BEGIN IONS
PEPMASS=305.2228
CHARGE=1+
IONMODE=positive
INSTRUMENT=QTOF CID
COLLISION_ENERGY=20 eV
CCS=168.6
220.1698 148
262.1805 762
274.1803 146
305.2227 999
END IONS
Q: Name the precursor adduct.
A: [M+H]+
Q: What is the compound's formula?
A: C18H28N2O2
Q: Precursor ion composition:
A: C18H29N2O2+
Q: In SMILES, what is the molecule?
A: CNCCC(=O)N1CCC(CCc2ccc(OC)cc2)CC1
